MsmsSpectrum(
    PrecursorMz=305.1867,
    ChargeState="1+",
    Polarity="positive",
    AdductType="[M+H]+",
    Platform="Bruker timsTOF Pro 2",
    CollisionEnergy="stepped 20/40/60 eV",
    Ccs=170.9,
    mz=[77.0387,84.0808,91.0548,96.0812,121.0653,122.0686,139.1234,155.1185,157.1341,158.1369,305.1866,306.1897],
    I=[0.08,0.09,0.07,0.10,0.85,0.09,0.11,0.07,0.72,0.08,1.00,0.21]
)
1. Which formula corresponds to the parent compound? C17H24N2O3
2. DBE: 7
3. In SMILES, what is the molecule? C(C(=O)N1CC2CCCN2CC1CO)c1ccc(OC)cc1
